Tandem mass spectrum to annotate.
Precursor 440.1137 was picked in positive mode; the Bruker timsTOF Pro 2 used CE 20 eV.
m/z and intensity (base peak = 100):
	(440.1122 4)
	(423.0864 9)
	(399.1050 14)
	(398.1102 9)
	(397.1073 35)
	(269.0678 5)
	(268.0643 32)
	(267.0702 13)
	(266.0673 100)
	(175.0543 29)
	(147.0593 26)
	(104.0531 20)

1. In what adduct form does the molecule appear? [M+H]+
2. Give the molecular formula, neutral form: C16H21ClF3N5O2S
3. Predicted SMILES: CSCCC(NC(N)=O)C(=O)N1CCN(c2ncc(C(F)(F)F)cc2Cl)CC1
